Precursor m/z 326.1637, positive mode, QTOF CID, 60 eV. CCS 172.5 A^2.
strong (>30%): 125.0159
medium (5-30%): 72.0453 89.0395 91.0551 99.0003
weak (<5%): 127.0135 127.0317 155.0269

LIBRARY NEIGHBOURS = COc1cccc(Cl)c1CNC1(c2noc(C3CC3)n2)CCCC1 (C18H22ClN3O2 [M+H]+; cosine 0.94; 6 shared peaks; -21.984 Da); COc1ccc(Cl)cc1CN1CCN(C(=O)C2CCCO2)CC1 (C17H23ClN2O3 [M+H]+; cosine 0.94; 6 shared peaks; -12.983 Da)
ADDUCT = [M+H]+
FORMULA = C16H24ClN3O2
GROUPS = methoxy, secondary amine, urea, benzene ring, piperidine, aryl chloride
SMILES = c1cc(Cl)c(CNC2CCN(C(=O)N(C)C)CC2)c(OC)c1
